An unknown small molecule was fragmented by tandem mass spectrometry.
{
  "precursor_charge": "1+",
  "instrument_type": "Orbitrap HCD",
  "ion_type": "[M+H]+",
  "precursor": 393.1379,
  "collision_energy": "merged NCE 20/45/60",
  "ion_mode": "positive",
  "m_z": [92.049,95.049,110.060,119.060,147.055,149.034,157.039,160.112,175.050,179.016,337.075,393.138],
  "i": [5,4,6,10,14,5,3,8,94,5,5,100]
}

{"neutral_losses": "C4H8 (butene) to 337.075", "formula": "C21H20N4O2S", "smiles": "CC(C)(C)c1ccc(-c2nnc3sc(-c4ccc5c(c4)OCCO5)nn23)cc1"}
